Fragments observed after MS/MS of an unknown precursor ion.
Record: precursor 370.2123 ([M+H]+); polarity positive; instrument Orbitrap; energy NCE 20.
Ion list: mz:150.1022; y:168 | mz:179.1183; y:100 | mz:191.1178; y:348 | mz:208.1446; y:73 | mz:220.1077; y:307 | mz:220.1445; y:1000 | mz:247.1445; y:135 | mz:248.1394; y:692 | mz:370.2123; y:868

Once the [M+H]+ adduct is accounted for, M = 370.2123 - 1.0073 = 369.2050 Da.
At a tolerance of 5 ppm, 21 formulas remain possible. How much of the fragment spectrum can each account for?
C21H27N3O3 -0.6 ppm, 100%
C16H28ClN7O +1.7 ppm, 100%
C15H28N7O2P +2.2 ppm, 100%
C14H27N9OS -2.4 ppm, 100%
Rather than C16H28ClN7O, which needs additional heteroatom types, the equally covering C21H27N3O3 is selected (-0.6 ppm, RDBE 10).
The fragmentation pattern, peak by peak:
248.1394 C13H18N3O2+, loss of C8H10O
220.1445 C12H18N3O+, loss of C9H10O2
220.1077 C11H14N3O2+, loss of C10H14O
191.1178 C11H15N2O+, loss of C10H13NO2
150.1022 C8H12N3+, loss of C13H16O3
Explained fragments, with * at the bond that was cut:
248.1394 *CC(=O)N1CCC2CCC21c1nnc(C(C)C)o1
191.1178 *CCC1CCC1(*)c1nnc(C(C)C)o1
Identified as Cc1ccc(C)c(OCC(=O)N2CCC3CCC32c2nnc(C(C)C)o2)c1 (molecular formula C21H27N3O3).
Note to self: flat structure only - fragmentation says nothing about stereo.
